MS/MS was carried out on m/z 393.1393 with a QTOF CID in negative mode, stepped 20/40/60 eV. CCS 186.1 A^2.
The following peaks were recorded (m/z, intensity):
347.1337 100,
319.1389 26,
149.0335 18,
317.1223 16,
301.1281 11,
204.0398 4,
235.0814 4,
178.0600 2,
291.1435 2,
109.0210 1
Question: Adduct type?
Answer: [M+HCOO]-
Question: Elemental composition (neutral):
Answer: C14H19F3N4O3
Question: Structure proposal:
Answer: Cn1cc(CNC(=O)CN2CCCCC(O)C2=O)c(C(F)(F)F)n1
